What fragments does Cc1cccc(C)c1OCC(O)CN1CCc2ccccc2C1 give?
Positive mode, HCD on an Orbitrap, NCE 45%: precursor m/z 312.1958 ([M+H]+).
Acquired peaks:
44.0494 15
86.0597 11
117.0696 7
132.0805 49
146.0961 100
172.1119 16
190.1224 20
312.1956 6
